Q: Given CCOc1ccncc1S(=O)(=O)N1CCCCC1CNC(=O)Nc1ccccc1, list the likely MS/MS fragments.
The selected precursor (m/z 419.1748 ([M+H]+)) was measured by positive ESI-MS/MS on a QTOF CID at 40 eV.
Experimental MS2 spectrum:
strong (>30%): 122.0608 [C7H8NO+] 141.1031 [C7H13N2O+] 141.9966 [C5H4NO2S+]
medium (5-30%): 94.0659 [C6H8N+] 139.0872 [C7H11N2O+] 157.9914 [C5H4NO3S+] 175.0178 186.0227 [C7H8NO3S+] 254.0967 255.0809 283.1119 [C13H19N2O3S+] 298.0867 326.1181 [C14H20N3O4S+]
weak (<5%): 96.0819 [C6H10N+] 97.0888 [C6H11N+] 98.0972 [C6H12N+] 126.0013 [C5H4NOS+] 144.0121 [C5H6NO2S+] 187.0192 215.0495
Ion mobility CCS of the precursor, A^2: 193.9
